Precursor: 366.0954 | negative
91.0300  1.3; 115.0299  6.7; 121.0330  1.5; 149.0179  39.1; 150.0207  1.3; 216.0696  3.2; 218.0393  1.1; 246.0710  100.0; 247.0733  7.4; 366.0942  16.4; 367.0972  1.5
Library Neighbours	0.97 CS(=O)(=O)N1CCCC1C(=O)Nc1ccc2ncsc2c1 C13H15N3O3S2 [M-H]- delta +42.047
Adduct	[M-H]-
Formula	C16H21N3O3S2
Rdbe	8
Groups	amide, sulfonamide, benzene ring, pyrrolidine, thiazole
Smiles	CCCCS(=O)(=O)N1CCCC1C(=O)Nc1ccc2ncsc2c1
Name	N-(1,3-benzothiazol-6-yl)-1-(butane-1-sulfonyl)pyrrolidine-2-carboxamide
Instrument	Bruker timsTOF Pro 2
Collision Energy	stepped 20/40/60 eV
Ccs	195.2
